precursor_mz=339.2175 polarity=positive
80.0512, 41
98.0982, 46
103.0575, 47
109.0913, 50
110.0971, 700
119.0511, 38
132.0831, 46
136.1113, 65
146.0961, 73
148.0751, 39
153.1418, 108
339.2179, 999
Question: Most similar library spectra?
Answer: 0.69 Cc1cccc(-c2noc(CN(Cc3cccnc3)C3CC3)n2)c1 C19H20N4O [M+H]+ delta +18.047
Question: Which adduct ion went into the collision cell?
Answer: [M+H]+
Question: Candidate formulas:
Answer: C20H26N4O (-1.3 ppm), C12H27FN6O4 (+7.2 ppm), C14H28F2N4O3 (-8.1 ppm); 23 CHNOPSFCl formulas within 10 ppm
Question: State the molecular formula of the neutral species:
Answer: C20H26N4O
Question: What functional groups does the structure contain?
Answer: amide, tertiary amine, benzene ring, piperidine, pyrrolidine, imidazole
Question: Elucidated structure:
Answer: c1cc(Cn2ccnc2)ccc1C(=O)N1CCC2(CCCN2C)CC1
Question: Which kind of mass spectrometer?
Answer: Bruker timsTOF Pro 2
Question: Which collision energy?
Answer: 20/40/60 eV combined
Question: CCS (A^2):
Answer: 195.0
